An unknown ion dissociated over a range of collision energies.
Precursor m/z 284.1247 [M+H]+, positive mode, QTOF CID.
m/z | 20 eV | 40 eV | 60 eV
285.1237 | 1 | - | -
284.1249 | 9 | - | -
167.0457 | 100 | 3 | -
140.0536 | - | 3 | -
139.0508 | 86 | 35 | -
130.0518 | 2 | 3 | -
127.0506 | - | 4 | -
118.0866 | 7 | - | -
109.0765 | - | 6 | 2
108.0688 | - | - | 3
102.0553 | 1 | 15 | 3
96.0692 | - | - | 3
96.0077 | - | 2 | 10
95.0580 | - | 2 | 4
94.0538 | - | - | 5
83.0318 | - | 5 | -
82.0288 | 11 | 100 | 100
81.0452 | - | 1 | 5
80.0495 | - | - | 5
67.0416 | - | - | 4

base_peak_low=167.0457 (C7H7N2O3+); base_peak_high=82.0288 (C4H4NO+)
Major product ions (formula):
167.0457 C7H7N2O3+; 139.0508 C6H7N2O2+; 102.0553 C4H8NO2+; 82.0288 C4H4NO+
What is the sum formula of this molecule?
C12H17N3O5
Elucidated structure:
CN(CC(=O)OCC)C(=O)Cn1ccc(=O)n(C)c1=O
